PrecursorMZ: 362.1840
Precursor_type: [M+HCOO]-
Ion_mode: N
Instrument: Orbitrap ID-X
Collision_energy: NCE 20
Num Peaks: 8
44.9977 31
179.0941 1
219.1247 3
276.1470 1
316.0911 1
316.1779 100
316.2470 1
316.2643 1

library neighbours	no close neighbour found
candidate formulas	C16H23N5O2 (+2.0 ppm), C16H31NOS2 (+3.4 ppm), C15H28ClN3O2 (-3.8 ppm), C11H24ClN9 (+4.7 ppm); 9 CHNOPSFCl formulas within 5 ppm
formula	C16H23N5O2
precursor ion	C17H24N5O4-
groups	amide, lactam
smiles	O=C(CC1CCCC(=O)N1)NCc1nnc(C2CC2)n1C1CC1
name	N-[(4,5-dicyclopropyl-4H-1,2,4-triazol-3-yl)methyl]-2-(6-oxopiperidin-2-yl)acetamide
